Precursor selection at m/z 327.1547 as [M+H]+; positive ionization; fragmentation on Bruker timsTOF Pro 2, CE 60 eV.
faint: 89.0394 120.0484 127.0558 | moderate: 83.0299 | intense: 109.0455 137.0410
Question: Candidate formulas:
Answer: C9H23FN8S2 (+1.0 ppm), C16H23FN2O2S (+3.1 ppm), C14H31O2PS2 (-8.8 ppm); 44 CHNOPSFCl formulas within 10 ppm
Question: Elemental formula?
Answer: C16H23FN2O2S
Question: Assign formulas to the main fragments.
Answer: 109.0455 C7H6F+
Question: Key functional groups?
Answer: amide; tertiary amine; benzene ring; aryl fluoride
Question: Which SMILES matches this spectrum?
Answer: Cc1ccc(C(=O)NCC(C)(C)N2CCS(=O)CC2)cc1F
